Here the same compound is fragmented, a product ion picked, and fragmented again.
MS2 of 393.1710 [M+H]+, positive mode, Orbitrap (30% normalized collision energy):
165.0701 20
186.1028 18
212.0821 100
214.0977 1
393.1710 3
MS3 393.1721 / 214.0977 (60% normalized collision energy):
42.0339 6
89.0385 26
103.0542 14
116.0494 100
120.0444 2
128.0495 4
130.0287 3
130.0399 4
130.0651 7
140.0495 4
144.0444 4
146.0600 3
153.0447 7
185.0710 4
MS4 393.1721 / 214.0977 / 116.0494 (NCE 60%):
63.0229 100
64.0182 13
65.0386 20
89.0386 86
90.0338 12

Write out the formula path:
C25H21N4O+, minus C13H9N gives C12H12N3O+, minus C4H6N2O gives C8H6N+
FORMULA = C25H20N4O
CLASS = Benzenoids / Fluorenes
NAME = TrkA-IN-1
SMILES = Cc1ncc(NC(=O)NC2c3ccccc3-c3ccccc32)c(-c2ccccc2)n1
